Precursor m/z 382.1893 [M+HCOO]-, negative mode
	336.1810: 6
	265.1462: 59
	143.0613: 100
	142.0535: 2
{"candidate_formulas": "C16H24FN5O2 (-0.9 ppm), C11H25ClFN9 (+1.6 ppm), C19H23N5O (+2.5 ppm), C19H31NS2 (+3.9 ppm), C13H25F2N5O3 (-4.3 ppm); 22 CHNOPSFCl formulas within 10 ppm", "formula": "C19H23N5O", "neutral_losses": "CH2O2 (formic acid from the adduct) to 336.1810", "smiles": "CCNC(=O)c1cc(NCc2cn(C)nc2CC)nc2ccccc12", "instrument": "Bruker timsTOF Pro 2", "collision_energy": "40 eV", "ccs": "198.5"}
